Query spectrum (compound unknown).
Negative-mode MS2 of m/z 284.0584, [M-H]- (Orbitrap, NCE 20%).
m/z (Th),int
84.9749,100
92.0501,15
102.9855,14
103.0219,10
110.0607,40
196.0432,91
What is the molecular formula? C12H15NO5S. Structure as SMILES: C1(C(=O)O)=C(C2CCCO2)SC2C(C(C)O)C(=O)N12. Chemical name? faropenem.
